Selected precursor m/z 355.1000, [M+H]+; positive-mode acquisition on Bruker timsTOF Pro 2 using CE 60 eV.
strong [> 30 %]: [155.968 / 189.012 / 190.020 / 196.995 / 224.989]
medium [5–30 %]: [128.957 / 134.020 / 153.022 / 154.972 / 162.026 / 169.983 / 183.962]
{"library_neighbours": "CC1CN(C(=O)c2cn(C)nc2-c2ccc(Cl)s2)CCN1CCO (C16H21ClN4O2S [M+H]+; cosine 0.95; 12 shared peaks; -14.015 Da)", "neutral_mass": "354.0917", "formula": "C15H19ClN4O2S", "fragments": "224.989 C9H6ClN2OS+; 196.995 C8H6ClN2S+; 189.012 C9H5N2OS+", "smiles": "Cn1cc(C(=O)N2CCN(CCO)CC2)c(-c2ccc(Cl)s2)n1"}
